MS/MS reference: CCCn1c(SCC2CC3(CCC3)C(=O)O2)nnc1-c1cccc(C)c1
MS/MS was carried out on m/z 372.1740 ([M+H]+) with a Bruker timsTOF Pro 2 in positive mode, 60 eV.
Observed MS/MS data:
(77.040; 146)
(91.055; 223)
(93.070; 58)
(97.011; 80)
(117.058; 107)
(118.066; 815)
(133.077; 126)
(134.084; 158)
(160.087; 59)
(191.052; 297)
(192.060; 999)
(204.060; 69)
(216.060; 109)
(230.075; 63)
(256.091; 49)
(284.086; 79)
CCS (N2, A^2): 186.5
